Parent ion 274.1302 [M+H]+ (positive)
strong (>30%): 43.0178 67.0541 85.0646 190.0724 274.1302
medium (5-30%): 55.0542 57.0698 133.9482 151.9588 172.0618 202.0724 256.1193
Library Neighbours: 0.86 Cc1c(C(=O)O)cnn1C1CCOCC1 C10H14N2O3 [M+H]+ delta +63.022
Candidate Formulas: C13H15N5O2 (+1.3 ppm), C8H18F3N5S (-2.1 ppm), C7H21Cl2N7 (-2.3 ppm), C13H23NOS2 (+3.0 ppm), C11H20N3O3P (-4.8 ppm); 9 CHNOPSFCl formulas within 5 ppm
Formula: C13H15N5O2
Smiles: O=C(Nc1cnn(CC2CCCO2)c1)c1cnccn1
Instrument: Orbitrap ID-X
Collision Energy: NCE 30%
